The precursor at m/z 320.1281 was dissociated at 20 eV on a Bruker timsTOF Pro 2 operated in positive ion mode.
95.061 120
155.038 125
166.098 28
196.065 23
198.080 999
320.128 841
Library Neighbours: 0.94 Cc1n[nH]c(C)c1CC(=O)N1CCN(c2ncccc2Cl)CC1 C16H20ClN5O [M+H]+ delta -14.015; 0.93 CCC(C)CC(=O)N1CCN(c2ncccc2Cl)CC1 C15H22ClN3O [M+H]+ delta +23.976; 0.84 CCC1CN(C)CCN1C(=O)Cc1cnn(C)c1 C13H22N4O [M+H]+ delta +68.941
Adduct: [M+H]+
Candidate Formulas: C15H18ClN5O (+2.6 ppm), C13H22FN3OS2 (+6.2 ppm), C14H22ClNO5 (+6.8 ppm), C15H23F2NS2 (-9.9 ppm); 49 CHNOPSFCl formulas within 10 ppm
Formula: C15H18ClN5O
Fragments: 198.080 C9H13ClN3+; 155.038 C7H8ClN2+; 95.061 C5H7N2+
Groups: amide; pyridine; piperazine; pyrazole; aryl chloride
Smiles: Cn1cc(CC(=O)N2CCN(c3ccc(Cl)cn3)CC2)cn1
